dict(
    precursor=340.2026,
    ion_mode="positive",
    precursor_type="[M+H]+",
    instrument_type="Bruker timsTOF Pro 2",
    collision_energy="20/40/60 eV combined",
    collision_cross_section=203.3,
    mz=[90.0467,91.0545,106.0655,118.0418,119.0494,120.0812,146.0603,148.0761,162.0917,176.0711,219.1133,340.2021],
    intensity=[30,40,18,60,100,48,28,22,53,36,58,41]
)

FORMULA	C20H25N3O2
FRAGMENTS	219.1133 C12H15N2O2+; 162.0917 C10H12NO+; 120.0812 C8H10N+; 119.0494 C8H7O+; 91.0545 C7H7+
SMILES	CCc1ccccc1NC(=O)CNC(=O)c1ccc(CN(C)C)cc1
